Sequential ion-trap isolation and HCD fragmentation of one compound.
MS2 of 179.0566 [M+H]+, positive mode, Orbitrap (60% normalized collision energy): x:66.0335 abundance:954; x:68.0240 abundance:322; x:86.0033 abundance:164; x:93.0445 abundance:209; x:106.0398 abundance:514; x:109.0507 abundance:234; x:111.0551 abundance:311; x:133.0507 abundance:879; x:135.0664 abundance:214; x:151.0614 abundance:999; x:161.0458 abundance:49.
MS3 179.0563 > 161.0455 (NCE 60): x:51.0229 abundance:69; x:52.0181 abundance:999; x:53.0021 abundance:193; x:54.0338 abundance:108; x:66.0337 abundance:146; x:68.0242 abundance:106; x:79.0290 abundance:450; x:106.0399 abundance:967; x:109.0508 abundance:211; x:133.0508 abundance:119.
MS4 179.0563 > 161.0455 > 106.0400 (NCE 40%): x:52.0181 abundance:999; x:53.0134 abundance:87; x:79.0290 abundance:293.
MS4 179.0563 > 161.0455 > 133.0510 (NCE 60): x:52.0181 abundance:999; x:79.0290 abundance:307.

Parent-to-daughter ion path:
C7H7N4O2+ -(H2O)-> C7H5N4O+ -(C2HNO)-> C5H4N3+
C7H7N4O2+ -(H2O)-> C7H5N4O+ -(CO)-> C6H5N4+
FORMULA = C7H6N4O2
SMILES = Cc1nc2ncnn2cc1C(=O)O
